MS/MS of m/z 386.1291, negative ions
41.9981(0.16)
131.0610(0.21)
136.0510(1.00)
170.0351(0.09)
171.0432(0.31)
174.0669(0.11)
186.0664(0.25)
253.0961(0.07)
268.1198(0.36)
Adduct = [M-H]-
Candidate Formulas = C18H21N5O3S (-0.3 ppm), C10H23ClFN9O2S (-1.1 ppm), C13H25NO12 (-3.4 ppm); 53 CHNOPSFCl formulas within 5 ppm
Formula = C18H21N5O3S
Precursor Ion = C18H20N5O3S-
Rdbe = 11
Smiles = Cc1nn(C2CCS(=O)(=O)C2)c(C)c1NC(=O)c1ccc2c(c1)ncn2C
Instrument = Orbitrap ID-X
Collision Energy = NCE 60
